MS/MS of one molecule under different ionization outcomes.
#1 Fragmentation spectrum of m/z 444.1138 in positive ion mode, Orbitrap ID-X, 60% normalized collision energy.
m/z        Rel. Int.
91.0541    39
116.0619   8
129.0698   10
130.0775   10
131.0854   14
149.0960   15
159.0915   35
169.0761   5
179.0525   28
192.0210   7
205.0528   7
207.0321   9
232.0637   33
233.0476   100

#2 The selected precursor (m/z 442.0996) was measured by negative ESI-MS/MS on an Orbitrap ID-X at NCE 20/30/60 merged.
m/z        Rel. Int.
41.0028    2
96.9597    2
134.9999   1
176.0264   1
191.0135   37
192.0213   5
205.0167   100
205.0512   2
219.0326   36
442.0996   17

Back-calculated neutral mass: 443.1065 from 444.1138 as [M+H]+, 443.1069 from 442.0996 as [M-H]-.
FORMULA	C22H22ClN3O3S
FRAGMENTS	from the [M-H]- precursor, 219.0326 C11H8ClN2O-; 205.0167 C10H6ClN2O-
SMILES	O=c1ccc(-c2ccc(Cl)cc2)nn1CCNS(=O)(=O)c1ccc2c(c1)CCCC2
